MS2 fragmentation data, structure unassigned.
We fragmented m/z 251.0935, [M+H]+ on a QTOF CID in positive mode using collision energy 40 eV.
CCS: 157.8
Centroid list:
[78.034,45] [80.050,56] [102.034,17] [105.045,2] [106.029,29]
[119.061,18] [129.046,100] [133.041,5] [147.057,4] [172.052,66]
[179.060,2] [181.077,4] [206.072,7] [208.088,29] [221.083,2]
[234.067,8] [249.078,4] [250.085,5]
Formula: C14H10N4O
Suggested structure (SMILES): n1cccc(C(=O)Nc2cnc3ccccc3n2)c1
